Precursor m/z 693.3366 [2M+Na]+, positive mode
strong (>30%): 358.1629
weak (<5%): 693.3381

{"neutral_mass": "335.1733", "formula": "C18H25NO5", "instrument": "Bruker timsTOF Pro 2", "collision_energy": "20 eV", "ccs": "260.9"}
